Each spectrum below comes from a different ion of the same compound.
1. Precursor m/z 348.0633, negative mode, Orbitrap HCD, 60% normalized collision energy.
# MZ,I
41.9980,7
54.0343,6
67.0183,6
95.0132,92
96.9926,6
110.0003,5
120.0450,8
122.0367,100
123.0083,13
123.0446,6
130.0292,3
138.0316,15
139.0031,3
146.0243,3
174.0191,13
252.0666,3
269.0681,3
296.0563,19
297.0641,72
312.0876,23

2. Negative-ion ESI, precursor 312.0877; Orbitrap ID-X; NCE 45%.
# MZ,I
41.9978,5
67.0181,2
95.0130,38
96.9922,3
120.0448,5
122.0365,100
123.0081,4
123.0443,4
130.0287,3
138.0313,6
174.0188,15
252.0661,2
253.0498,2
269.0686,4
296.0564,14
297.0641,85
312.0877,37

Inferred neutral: 313.0939 from 348.0633 as [M+Cl]-, 313.0950 from 312.0877 as [M-H]-
Formula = C17H15NO5
Fragments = from the [M+Cl]- precursor, 312.0876 C17H14NO5-; 297.0641 C16H11NO5-; 296.0563 C16H10NO5-; 174.0191 C9H4NO3-; 120.0450 C7H6NO-
Smiles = C1OC(=O)c2ccc(NC(=O)c3cc(OC)cc(OC)c3)cc21
